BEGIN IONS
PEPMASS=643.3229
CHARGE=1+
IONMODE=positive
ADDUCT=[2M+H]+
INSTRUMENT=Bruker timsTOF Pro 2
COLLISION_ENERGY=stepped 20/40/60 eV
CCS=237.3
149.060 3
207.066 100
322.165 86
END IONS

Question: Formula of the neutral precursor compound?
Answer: C17H23NO5
Question: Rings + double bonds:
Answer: 7
Question: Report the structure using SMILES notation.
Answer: Cc1cc(C(=O)N2CCOCCC2C)cc(C)c1OCC(=O)O
